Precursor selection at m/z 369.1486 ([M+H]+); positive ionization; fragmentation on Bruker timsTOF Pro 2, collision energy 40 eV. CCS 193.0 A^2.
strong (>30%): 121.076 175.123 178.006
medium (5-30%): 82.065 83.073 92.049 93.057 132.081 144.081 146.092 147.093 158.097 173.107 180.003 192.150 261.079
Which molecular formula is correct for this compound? C20H21ClN4O
Top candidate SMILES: c1ccc2[nH]c(C(=O)NC3CCN(Cc4ccccn4)CC3)c(Cl)c2c1
